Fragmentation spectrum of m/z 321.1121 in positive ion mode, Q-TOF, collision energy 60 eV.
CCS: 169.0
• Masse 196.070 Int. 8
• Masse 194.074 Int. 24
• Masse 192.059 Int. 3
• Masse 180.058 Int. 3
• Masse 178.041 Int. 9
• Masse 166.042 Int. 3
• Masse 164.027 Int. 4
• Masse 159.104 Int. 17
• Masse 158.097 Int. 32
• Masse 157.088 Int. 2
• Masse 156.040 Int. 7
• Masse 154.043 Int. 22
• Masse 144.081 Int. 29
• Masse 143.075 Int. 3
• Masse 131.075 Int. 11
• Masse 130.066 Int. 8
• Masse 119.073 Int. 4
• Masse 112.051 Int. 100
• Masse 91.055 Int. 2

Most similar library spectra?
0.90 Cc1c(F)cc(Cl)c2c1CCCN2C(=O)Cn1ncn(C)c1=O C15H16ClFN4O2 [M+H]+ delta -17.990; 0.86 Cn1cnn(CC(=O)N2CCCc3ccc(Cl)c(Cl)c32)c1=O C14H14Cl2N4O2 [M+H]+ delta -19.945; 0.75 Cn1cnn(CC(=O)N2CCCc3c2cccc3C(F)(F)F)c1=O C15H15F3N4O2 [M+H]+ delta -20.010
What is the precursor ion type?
[M+H]+
Which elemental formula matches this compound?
C15H17ClN4O2
Fragment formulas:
158.097 C11H12N+, 144.081 C10H10N+, 112.051 C4H6N3O+
What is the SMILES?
Cc1ccc(Cl)c2c1CCCN2C(=O)Cn1ncn(C)c1=O
